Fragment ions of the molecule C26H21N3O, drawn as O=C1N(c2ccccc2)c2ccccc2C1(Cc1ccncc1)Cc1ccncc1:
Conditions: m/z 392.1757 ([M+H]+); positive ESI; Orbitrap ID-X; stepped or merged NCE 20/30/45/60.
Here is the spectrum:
strong (>30%): 93.057 271.123 300.126 392.176
medium (5-30%): 79.041 222.091 272.131 299.118
weak (<5%): 71.085 92.049 195.091
